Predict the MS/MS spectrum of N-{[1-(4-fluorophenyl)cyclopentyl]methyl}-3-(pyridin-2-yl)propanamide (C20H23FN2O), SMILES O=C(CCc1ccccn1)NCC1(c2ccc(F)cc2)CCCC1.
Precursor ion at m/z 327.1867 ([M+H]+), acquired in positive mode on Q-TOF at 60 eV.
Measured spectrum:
(77.039,21) C6H5+; (78.034,194) C5H4N+; (106.065,1000) C7H8N+; (109.045,134) C7H6F+; (134.060,218) C8H8NO+
Collision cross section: 176.2
